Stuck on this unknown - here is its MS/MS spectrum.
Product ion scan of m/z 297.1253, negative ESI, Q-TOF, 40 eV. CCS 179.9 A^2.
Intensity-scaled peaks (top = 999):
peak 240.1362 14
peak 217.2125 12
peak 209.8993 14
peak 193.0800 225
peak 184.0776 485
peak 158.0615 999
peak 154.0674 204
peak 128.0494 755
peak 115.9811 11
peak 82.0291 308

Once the [M-H]- adduct is accounted for, M = 297.1253 + 1.0073 = 298.1326 Da.
Candidates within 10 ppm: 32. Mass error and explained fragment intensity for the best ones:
C8H20FN6O3P +2.4 ppm, 99%
C17H18N2O3 +2.8 ppm, 98%
C9H22N4O5S +5.0 ppm, 99%
Equal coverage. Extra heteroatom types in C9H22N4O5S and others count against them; C17H18N2O3 stands (+2.8 ppm, RDBE 10).
Product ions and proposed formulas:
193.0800 C13H9N2-, loss of C4H8O3
158.0615 C10H8NO-, loss of C7H9NO2
82.0291 C4H4NO-, loss of C13H13NO2
Observed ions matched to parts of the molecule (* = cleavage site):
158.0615 *C(=O)c1ccc2ncccc2c1
82.0291 *C(=O)N(*)C1CC1
The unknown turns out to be 3-[N-cyclopropyl-1-(quinolin-6-yl)formamido]-2-methylpropanoic acid; its formula is C17H18N2O3 and its SMILES is CC(CN(C(=O)c1ccc2ncccc2c1)C1CC1)C(=O)O.
